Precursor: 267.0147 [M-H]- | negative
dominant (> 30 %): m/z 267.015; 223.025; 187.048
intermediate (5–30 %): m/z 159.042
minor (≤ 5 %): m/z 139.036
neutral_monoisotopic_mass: 268.0226. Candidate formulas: C7H13ClN4OS2 (+0.2 ppm), C11H8O8 (+0.2 ppm), C12H7ClF2N2O (+1.8 ppm), C11H7F2N2O2P (+2.4 ppm), C9H8ClF3N2O2 (-2.5 ppm); 20 CHNOPSFCl formulas within 5 ppm. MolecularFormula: C9H8ClF3N2O2. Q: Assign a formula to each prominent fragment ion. 223.025 C8H7ClF3N2-; 187.048 C8H6F3N2-. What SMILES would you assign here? O=C(O)Cn1nc(C(F)(F)F)c(Cl)c1C1CC1. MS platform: Orbitrap ID-X. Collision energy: NCE 15.
